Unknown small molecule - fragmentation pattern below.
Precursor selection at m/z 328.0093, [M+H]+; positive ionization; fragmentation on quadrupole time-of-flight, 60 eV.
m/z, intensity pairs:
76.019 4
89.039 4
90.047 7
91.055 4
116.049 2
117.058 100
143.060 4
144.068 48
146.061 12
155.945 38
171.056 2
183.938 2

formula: C15H10BrN3O
smiles: c1cc(NC(=O)c2cncc(Br)c2)c2cccnc2c1
